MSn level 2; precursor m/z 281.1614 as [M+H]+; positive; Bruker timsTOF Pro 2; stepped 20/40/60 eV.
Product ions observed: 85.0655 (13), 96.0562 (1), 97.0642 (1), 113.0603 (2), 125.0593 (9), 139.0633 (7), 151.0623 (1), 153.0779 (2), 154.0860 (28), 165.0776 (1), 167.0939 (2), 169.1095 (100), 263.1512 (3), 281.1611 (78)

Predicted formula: C13H20N4O3. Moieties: amide; methoxy; aniline nitrogen; pyrimidine. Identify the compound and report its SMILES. COc1ncnc(N(C)C)c1NC(=O)C1CCOCC1.
